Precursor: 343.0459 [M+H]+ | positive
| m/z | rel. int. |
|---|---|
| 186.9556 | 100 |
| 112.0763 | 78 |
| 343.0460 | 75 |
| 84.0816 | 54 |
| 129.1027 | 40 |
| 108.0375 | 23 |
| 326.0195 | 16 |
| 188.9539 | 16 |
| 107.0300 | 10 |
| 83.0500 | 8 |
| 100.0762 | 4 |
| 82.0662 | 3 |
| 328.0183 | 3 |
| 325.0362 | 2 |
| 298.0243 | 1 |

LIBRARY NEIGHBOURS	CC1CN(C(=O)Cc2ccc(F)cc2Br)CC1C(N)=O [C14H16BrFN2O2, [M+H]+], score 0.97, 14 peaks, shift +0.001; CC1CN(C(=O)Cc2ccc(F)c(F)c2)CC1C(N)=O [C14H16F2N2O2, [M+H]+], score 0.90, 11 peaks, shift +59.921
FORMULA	C14H16BrFN2O2
SMILES	CC1CN(C(=O)Cc2cc(F)ccc2Br)CC1C(N)=O
INSTRUMENT	Bruker timsTOF Pro 2
COLLISION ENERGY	20/40/60 eV combined
CCS	166.0
